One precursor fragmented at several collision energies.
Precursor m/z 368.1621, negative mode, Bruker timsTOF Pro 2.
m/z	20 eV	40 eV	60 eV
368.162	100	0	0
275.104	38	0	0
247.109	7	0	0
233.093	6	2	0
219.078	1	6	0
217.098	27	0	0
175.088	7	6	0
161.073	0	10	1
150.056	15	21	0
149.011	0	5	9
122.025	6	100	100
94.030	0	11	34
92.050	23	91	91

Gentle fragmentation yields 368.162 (C20H22N3O4-) as the main ion, while stronger fragmentation makes 122.025 (C6H4NO2-) the main ion.
Adduct	[M-H]-
Fragments	275.104 C14H15N2O4-, 217.098 C12H13N2O2-, 150.056 C8H8NO2-, 122.025 C6H4NO2-, 94.030 C5H4NO-, 92.050 C6H6N-
Formula	C20H23N3O4
Name	2-({[(2,3-dihydro-1,4-benzodioxin-6-yl)carbamoyl]methyl}(ethyl)amino)-N-phenylacetamide
Smiles	CCN(CC(=O)Nc1ccccc1)CC(=O)Nc1ccc2c(c1)OCCO2
